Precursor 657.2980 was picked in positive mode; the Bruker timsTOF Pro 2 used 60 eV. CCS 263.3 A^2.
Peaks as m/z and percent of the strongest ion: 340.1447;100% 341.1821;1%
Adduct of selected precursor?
[2M+Na]+
What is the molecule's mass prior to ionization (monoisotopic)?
317.1540
Formula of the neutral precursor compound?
C17H20FN3O2
